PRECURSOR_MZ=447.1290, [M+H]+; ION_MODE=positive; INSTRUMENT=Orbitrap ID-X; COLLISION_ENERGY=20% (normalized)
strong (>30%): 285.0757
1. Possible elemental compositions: C22H22O10 (+1.0 ppm), C19H22F4N4S2 (-1.1 ppm), C16H23F5N4OS2 (-3.6 ppm), C18H21F3N4O4S (-4.1 ppm), C18H21ClF6N2O2 (+4.8 ppm); 159 CHNOPSFCl formulas within 5 ppm
2. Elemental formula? C22H22O10
3. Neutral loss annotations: C6H10O5 (an anhydrohexose) to 285.0757
4. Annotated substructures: phenol; alcohol; methoxy; glycoside; benzene ring
5. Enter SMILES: COc1c(OC2OC(CO)C(O)C(O)C2O)cc2oc(-c3ccccc3)cc(=O)c2c1O
6. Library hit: Oroxylin 7-O-glucoside
